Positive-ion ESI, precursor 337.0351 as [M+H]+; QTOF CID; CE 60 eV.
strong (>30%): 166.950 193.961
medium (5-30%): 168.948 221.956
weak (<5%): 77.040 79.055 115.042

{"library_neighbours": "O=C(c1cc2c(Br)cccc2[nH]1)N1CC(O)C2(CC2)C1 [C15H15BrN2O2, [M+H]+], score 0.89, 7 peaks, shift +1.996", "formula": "C15H14BrFN2O", "fragments": "221.956 C9H5BrNO+", "smiles": "O=C(c1cc2ccc(Br)cc2[nH]1)N1CC(F)(C2CC2)C1", "name": "6-bromo-2-(3-cyclopropyl-3-fluoroazetidine-1-carbonyl)-1H-indole"}
